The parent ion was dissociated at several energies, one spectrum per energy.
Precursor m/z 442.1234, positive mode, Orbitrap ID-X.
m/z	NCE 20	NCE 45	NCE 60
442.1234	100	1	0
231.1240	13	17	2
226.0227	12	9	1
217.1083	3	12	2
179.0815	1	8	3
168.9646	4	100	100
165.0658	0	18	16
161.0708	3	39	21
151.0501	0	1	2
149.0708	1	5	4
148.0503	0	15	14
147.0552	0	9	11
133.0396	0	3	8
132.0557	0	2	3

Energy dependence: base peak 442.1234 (C21H25BrN5O+) at low CE -> 168.9646 (C7H6Br+) at high CE.
adduct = [M+H]+
formula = C21H24BrN5O
smiles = CCc1noc(-c2cccnc2N2CCCN(Cc3ccc(Br)cc3)CC2)n1
name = 1-[(4-BROMOPHENYL)METHYL]-4-[3-(3-ETHYL-1,2,4-OXADIAZOL-5-YL)PYRIDIN-2-YL]-1,4-DIAZEPANE
